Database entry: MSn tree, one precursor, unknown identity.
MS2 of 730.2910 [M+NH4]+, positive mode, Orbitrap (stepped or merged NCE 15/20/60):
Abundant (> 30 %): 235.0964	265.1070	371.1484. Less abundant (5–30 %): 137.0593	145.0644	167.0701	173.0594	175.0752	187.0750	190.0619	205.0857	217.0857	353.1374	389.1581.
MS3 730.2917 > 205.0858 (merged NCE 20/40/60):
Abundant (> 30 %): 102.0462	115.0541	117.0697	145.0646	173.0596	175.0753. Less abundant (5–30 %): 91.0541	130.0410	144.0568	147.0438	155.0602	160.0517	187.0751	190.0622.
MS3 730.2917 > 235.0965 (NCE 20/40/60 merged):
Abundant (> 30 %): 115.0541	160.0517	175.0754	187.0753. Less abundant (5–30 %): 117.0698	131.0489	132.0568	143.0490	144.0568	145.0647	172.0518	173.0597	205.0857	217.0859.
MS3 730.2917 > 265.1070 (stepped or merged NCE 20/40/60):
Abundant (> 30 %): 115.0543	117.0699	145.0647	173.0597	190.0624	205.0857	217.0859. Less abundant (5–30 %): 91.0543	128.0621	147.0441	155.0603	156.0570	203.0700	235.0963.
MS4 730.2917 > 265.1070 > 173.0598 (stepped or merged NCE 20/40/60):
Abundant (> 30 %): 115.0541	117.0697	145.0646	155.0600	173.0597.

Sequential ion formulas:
C33H48NO17+ -(C21H35NO14)-> C12H13O3+
C33H48NO17+ -(C20H33NO13)-> C13H15O4+
C33H48NO17+ -(C19H31NO12)-> C14H17O5+ -(C3H8O3)-> C11H9O2+
Empirical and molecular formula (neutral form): C33H44O17. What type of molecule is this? Lignans, neolignans and related compounds / Lignan glycosides. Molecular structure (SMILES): COc1cc(C2OCC3C(c4cc(OC)c(OC5OC(CO)C(O)C(O)C5O)c(OC)c4)OCC23)ccc1OC1OC(CO)C(O)C(O)C1O. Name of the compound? (+)-Medioresinol Di-O-. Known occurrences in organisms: Eleutherococcus senticosus.
